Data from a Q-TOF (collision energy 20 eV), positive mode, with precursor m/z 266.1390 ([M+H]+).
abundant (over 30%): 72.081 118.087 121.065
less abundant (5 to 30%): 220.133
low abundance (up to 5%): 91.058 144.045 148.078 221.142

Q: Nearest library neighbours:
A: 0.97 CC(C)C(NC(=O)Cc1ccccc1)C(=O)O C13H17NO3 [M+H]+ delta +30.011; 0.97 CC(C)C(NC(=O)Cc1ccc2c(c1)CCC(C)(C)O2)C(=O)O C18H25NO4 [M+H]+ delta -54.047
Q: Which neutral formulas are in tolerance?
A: C14H19NO4 (+1.2 ppm), C11H20FNO5 (-3.1 ppm), C15H20FNS (+6.3 ppm); 12 CHNOPSFCl formulas within 10 ppm
Q: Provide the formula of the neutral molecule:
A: C14H19NO4
Q: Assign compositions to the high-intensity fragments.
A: 220.133 C13H18NO2+, 121.065 C8H9O+, 118.087 C5H12NO2+, 72.081 C4H10N+
Q: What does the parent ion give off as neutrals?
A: CH2O2 (formic acid (or H2O + CO)) to 220.133
Q: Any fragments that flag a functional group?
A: 72.081 = valine immonium
Q: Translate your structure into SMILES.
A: COc1cccc(CC(=O)NC(C(=O)O)C(C)C)c1
